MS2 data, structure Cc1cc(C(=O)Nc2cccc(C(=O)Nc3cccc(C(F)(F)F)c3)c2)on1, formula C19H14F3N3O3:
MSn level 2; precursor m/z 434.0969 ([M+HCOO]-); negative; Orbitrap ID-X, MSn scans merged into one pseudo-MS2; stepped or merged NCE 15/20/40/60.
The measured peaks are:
41.003, 3 / 41.998, 12 (CNO-) / 92.050, 9 (C6H6N-) / 118.030, 3 (C7H4NO-) / 160.038, 6 / 186.017, 16 (C8H3F3NO-) / 305.053, 52 / 388.090, 100 (C19H13F3N3O3-)
